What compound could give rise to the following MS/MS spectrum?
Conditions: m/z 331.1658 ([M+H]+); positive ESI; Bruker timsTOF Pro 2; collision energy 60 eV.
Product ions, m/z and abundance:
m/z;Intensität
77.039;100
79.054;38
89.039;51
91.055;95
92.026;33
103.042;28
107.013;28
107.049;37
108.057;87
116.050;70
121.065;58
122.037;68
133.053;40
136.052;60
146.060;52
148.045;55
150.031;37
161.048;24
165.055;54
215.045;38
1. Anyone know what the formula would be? C18H22N2O4
2. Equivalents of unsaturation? 9
3. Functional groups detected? amide, methoxy, benzene ring
4. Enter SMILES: COc1ccc(OC)c(-c2cc(C(=O)N(C)C3CCCC3)no2)c1
5. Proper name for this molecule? N-cyclopentyl-5-(2,5-dimethoxyphenyl)-N-methyl-1,2-oxazole-3-carboxamide
